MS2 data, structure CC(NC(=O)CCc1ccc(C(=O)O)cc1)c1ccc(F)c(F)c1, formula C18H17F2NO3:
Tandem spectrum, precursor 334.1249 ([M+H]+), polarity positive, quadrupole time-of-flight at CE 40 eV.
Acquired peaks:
big peaks (> 30 %):
141.052
mid-size peaks (5–30 %):
176.071,149.060,135.045,131.049,121.045,105.071,101.039,91.055
small peaks (≤ 5 %):
115.036
